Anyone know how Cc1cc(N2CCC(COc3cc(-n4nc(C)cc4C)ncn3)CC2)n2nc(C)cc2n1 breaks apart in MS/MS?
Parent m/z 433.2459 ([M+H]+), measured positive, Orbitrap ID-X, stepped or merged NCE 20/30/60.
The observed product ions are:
strong (>30%): 243.160
medium (5-30%): 96.080 175.098 433.246
weak (<5%): 107.060 122.071 148.087 163.098 173.095 187.110 202.134 213.113 216.149 228.137
